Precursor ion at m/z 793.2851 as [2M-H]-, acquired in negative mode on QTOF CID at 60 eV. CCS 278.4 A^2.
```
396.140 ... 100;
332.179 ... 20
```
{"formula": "C18H24FN3O4S", "rdbe": "8"}
